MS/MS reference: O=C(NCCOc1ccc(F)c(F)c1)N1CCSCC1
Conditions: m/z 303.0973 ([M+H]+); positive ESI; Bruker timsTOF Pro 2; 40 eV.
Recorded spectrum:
104.053 [100] = C4H10NS+
76.022 [52] = C2H6NS+
130.032 [29] = C5H8NOS+
70.029 [12] = C3H4NO+
87.026 [8] = C4H7S+
173.076 [7]
106.049 [7]
